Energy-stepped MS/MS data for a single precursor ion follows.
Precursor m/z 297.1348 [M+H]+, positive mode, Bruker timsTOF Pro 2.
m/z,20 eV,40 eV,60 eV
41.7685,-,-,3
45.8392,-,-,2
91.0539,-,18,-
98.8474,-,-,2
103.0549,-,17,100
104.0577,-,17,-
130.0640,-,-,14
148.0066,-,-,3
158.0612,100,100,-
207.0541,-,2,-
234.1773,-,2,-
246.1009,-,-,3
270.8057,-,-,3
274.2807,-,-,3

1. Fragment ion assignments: 158.0612 C10H8NO+; 130.0640 C9H8N+
2. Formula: C16H16N4O2
3. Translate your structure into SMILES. Cc1ccc2cc(C(=O)NCc3nnc(C4CC4)o3)[nH]c2c1
